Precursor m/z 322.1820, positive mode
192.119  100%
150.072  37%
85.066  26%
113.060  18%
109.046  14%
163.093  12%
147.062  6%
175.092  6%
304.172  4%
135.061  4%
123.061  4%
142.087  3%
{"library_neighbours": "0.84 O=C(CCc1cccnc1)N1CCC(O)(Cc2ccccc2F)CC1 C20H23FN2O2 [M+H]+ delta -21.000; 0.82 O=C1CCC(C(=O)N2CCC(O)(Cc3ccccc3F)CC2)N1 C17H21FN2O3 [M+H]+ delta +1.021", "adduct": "[M+H]+", "neutral_mass": "321.1740", "candidate_formulas": "C13H28ClN5S (-2.1 ppm), C18H24FNO3 (+2.2 ppm), C16H21F2N5 (-5.5 ppm), C13H24F5NO2 (+6.2 ppm), C11H27N7S2 (-6.9 ppm); 22 CHNOPSFCl formulas within 10 ppm", "formula": "C18H24FNO3", "fragments": "192.119 C12H15FN+, 175.092 C12H12F+, 163.093 C11H12F+, 150.072 C9H9FN+, 147.062 C10H8F+, 113.060 C6H9O2+, 109.046 C7H6F+, 85.066 C5H9O+", "smiles": "O=C(C1CCCOC1)N1CCC(O)(Cc2ccccc2F)CC1", "name": "4-[(2-fluorophenyl)methyl]-1-(oxane-3-carbonyl)piperidin-4-ol", "instrument": "Bruker timsTOF Pro 2", "collision_energy": "40 eV", "ccs": "175.4"}
